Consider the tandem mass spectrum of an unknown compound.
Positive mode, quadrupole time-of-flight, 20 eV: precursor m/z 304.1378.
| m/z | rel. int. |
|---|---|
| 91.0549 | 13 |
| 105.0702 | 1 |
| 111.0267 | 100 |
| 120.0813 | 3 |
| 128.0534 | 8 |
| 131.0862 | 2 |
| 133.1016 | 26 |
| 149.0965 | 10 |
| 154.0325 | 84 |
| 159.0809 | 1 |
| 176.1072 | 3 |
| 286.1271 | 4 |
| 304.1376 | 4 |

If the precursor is [M+H]+, then M = 304.1378 - 1.0073 = 303.1305 Da.
The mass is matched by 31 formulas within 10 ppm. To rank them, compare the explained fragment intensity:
C17H21NO2S +4.0 ppm, 100%
C14H22FNO3S +0.3 ppm, 98%
C10H18FN7OS +9.1 ppm, 98%
The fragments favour C17H21NO2S (+4.0 ppm; RDBE 8).
Assign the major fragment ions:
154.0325 C7H8NOS+, loss of C10H14O
149.0965 C10H13O+, loss of C7H9NOS
133.1016 C10H13+, loss of C7H9NO2S
111.0267 C6H7S+, loss of C11H15NO2
91.0549 C7H7+, loss of C10H15NO2S; benzyl/tropylium
The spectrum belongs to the C17H21NO2S compound CC(c1ccccc1)C(C)(O)C(=O)NCCc1cccs1.
